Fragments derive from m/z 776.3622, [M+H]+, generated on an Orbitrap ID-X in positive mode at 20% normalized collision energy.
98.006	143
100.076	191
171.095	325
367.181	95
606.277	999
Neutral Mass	775.3550
Formula	C40H53N7O5S2
Fragments	171.095 C8H15N2S+, 100.076 C5H10NO+, 98.006 C4H4NS+
Diagnostic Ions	100.076 = methylene-morpholinium
Class	Carboxylic acids and derivatives / Amino acids, peptides, and analogues
Name	Cobicistat
Smiles	CC(C)c1nc(CN(C)C(=O)NC(CCN2CCOCC2)C(=O)NC(CCC(Cc2ccccc2)NC(=O)OCc2cncs2)Cc2ccccc2)cs1
